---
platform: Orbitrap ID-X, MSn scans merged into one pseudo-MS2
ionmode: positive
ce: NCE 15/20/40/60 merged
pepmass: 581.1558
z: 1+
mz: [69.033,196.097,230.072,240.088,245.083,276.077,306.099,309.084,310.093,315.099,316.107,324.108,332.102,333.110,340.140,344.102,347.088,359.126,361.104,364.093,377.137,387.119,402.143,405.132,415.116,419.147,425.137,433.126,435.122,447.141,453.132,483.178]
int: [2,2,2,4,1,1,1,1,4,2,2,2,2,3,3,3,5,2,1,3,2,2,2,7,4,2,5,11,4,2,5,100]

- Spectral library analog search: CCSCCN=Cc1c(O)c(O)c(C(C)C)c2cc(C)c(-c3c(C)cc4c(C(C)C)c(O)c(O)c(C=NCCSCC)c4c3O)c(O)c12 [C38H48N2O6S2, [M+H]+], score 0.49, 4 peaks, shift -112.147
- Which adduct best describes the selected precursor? [M+H]+
- Write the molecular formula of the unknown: C23H26FN6O9P
- Which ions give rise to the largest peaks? 483.178 C23H24FN6O5+, 240.088 C12H10N5O+
- Neutral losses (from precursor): H3O4P (phosphoric acid) to 483.178
- Name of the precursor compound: Fostamatinib
- Top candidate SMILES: COc1cc(Nc2ncc(F)c(Nc3ccc4c(n3)N(COP(=O)(O)O)C(=O)C(C)(C)O4)n2)cc(OC)c1OC
